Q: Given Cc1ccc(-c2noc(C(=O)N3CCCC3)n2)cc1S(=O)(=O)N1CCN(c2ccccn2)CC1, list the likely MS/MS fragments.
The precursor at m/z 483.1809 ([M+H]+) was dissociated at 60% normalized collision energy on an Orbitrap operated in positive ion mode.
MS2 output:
peak_mz	Height
55.0539	7
94.0521	2
95.0599	100
96.0439	3
98.0595	8
107.0598	7
108.0677	3
119.0599	4
121.0755	5
133.0755	2
